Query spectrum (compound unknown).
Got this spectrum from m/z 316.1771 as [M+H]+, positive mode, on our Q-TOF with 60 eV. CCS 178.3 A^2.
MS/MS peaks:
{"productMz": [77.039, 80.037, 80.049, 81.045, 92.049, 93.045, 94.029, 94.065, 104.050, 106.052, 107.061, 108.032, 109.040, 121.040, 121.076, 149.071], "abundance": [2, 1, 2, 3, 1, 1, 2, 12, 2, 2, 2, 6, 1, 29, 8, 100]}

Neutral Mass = 315.1695
Precursor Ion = C16H22N5O2+
Fragments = 149.071 C8H9N2O+; 121.076 C7H9N2+; 121.040 C6H5N2O+; 94.065 C6H8N+
Formula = C16H21N5O2
Rdbe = 9
Groups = amide, piperidine, pyrazole
Smiles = Cc1noc(C2CCN(C(=O)c3cnn4c3CCCC4)CC2)n1
Name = 4-(3-methyl-1,2,4-oxadiazol-5-yl)-1-{4H,5H,6H,7H-pyrazolo[1,5-a]pyridine-3-carbonyl}piperidine
